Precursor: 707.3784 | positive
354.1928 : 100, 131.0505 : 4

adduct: [2M+H]+
formula: C19H23N5O2
smiles: Cc1c(C(=O)N(C)Cc2cc3ccccc3o2)nnn1C1CCNCC1
instrument: Bruker timsTOF Pro 2
collision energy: 20 eV
ccs: 265.5
